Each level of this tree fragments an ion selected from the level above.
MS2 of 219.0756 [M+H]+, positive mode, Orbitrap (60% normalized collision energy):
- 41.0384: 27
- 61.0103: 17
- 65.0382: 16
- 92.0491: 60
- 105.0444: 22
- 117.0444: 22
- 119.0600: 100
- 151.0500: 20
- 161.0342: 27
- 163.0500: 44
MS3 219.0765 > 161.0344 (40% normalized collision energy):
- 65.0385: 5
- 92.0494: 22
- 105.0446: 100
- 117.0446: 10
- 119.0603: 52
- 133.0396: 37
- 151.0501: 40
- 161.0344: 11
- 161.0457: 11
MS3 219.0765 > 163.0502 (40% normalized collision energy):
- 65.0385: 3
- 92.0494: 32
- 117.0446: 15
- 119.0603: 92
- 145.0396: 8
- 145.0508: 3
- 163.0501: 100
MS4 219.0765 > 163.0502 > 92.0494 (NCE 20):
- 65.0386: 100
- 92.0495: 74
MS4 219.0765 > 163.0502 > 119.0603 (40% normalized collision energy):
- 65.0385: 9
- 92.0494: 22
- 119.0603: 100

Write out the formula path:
C11H11N2O3+ -(C3H6O)-> C8H5N2O2+
C11H11N2O3+ -(C3H4O)-> C8H7N2O2+ -(CO2)-> C7H7N2+
{"formula": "C11H10N2O3", "smiles": "c1c(C(=O)O)ccc2[nH]c(=O)n(C3CC3)c12"}
